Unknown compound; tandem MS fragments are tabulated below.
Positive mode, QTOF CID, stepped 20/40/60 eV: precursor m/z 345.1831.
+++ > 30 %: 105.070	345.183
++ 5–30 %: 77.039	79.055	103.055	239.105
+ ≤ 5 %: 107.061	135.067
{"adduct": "[M+H]+", "formula": "C20H20N6", "smiles": "Cc1cccc(CN(Cc2ccccn2)c2ncnc3c2ncn3C)c1", "name": "9-methyl-N-[(3-methylphenyl)methyl]-N-[(pyridin-2-yl)methyl]-9H-purin-6-amine"}
